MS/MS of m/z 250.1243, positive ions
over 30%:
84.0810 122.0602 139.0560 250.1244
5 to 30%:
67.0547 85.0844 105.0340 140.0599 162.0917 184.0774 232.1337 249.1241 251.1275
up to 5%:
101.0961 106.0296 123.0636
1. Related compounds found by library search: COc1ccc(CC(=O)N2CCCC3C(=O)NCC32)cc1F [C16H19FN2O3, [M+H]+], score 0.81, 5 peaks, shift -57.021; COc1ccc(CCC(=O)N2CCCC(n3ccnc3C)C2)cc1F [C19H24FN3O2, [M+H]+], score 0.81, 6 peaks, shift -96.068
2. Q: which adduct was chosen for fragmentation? [M+H-CH3OH]+
3. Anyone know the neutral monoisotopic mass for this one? 281.1427
4. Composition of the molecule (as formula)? C15H20FNO3
5. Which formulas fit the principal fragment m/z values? 139.0560 C8H8FO+; 122.0602 C7H8NO+; 84.0810 C5H10N+
6. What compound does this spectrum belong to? 2-(3-fluoro-4-methoxyphenyl)-N-[(1R,2S)-2-(methoxymethyl)cyclobutyl]acetamide
7. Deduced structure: c1(OC)ccc(CC(=O)NC2CCC2COC)cc1F
8. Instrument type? Bruker timsTOF Pro 2
9. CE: 20 eV
10. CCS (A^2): 156.4
